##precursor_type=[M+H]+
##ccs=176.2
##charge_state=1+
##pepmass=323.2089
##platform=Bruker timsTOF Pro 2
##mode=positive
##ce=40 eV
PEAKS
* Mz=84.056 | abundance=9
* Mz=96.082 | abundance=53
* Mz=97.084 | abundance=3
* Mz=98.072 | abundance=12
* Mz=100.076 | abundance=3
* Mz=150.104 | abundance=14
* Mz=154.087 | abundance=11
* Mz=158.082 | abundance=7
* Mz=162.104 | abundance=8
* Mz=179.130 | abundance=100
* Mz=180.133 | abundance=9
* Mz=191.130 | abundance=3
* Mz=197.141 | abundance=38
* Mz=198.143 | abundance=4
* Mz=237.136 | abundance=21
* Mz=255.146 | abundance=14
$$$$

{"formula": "C16H26N4O3", "smiles": "Cn1cnnc1CC1(O)CCCN(C(=O)COC2CCCC2)C1"}
